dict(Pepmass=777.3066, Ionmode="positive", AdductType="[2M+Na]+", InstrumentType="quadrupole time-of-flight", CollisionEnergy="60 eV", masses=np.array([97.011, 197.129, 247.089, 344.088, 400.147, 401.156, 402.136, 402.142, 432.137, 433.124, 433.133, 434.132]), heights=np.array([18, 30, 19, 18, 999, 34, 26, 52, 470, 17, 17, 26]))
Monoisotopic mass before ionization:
377.1573
Neutral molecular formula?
C19H24FN3O2S
Structure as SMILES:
CC(C)(C)N(CC(=O)NCc1cccs1)CC(=O)Nc1ccc(F)cc1
Which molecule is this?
2-[tert-butyl({[(4-fluorophenyl)carbamoyl]methyl})amino]-N-[(thiophen-2-yl)methyl]acetamide
